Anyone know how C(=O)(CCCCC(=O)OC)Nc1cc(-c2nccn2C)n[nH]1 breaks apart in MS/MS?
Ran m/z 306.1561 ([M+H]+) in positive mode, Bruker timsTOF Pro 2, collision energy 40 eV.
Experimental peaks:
96.069; 27 / 107.061; 14 / 164.094; 100 = C7H10N5+ / 190.073; 38 = C8H8N5O+ / 228.123; 33 / 230.141; 17 = C12H16N5+ / 256.120; 26 = C13H14N5O+ / 274.130; 16 = C13H16N5O2+
CCS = 173.8
